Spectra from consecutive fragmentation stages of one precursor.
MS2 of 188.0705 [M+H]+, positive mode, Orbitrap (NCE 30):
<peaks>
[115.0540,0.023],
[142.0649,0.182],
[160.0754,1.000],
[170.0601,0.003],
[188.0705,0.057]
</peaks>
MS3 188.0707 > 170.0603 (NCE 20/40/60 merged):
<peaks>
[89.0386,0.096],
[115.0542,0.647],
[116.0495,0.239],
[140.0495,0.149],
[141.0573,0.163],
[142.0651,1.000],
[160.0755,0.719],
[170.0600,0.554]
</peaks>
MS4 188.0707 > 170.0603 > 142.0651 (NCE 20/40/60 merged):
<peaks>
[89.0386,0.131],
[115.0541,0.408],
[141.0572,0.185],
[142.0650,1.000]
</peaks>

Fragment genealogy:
C11H10NO2+ -(H2O)-> C11H8NO+ -(CO)-> C10H8N+
{"formula": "C11H9NO2", "class": "Organoheterocyclic compounds > Quinolines and derivatives", "name": "4-methylquinoline-2-carboxylic acid", "smiles": "Cc1cc(C(=O)O)nc2ccccc12"}
